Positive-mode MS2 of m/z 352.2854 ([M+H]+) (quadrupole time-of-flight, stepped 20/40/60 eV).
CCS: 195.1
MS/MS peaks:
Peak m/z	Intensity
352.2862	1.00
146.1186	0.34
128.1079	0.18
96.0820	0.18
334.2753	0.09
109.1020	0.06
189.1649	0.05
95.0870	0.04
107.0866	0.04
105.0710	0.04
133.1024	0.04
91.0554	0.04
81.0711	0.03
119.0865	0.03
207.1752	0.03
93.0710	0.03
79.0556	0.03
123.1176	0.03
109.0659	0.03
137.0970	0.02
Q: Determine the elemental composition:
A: C21H37NO3
Q: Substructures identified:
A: amide; alcohol; methoxy; piperidine
Q: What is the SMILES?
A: CCC(C)(C)C1CCC2(CC1)CC2C(=O)N1CCC(O)(COC)CC1
